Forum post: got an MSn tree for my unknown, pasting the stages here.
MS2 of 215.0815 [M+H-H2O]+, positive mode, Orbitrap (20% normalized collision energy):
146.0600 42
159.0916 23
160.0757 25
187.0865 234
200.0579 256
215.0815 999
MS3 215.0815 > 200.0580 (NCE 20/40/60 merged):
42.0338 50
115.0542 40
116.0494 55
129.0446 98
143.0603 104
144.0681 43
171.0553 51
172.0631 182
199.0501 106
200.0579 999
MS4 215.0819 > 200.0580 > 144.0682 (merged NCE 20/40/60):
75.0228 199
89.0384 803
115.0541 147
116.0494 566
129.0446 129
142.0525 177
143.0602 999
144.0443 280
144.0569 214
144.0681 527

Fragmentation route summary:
C12H11N2O2+ -(CH3)-> C11H8N2O2+ -(C2O2)-> C9H8N2+
1. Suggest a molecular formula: C12H12N2O3
2. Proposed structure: Cn1cc(C(=O)O)c(-c2ccccc2OC)n1
